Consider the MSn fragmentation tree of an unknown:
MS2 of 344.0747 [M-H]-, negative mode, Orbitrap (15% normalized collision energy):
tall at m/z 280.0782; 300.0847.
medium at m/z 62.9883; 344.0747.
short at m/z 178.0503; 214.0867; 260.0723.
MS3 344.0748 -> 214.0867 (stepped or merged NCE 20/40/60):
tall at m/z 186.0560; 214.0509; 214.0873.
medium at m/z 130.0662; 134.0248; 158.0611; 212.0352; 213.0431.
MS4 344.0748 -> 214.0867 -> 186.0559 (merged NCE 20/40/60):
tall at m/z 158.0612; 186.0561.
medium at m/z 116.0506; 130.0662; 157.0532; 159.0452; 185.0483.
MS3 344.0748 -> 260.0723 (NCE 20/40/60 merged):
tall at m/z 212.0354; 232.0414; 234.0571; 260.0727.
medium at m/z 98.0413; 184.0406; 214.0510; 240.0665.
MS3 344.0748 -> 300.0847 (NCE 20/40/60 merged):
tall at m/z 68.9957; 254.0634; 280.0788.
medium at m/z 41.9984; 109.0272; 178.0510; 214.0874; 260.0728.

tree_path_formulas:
C15H13F3NO5- -(C2HF3O3)-> C13H12NO2- -(C2H4)-> C11H8NO2-
C15H13F3NO5- -(CH2F2O2)-> C14H11FNO3-
C15H13F3NO5- -(CO2)-> C14H13F3NO3-
Question: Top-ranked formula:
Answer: C15H14F3NO5
Question: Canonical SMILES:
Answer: O=C(c1ccc2c(c1)OCCO2)N1CCC(C(=O)O)(C(F)(F)F)C1
